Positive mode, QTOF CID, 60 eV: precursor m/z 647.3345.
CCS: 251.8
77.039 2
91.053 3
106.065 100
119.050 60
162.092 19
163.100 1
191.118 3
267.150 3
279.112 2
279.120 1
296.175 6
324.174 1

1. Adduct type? [2M+H]+
2. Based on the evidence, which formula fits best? C19H21N3O2
3. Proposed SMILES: CN(C)C(=O)c1cccc(CN2CC(=O)Nc3ccccc3C2)c1
4. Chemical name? N,N-dimethyl-3-[(2-oxo-2,3,4,5-tetrahydro-1H-1,4-benzodiazepin-4-yl)methyl]benzamide
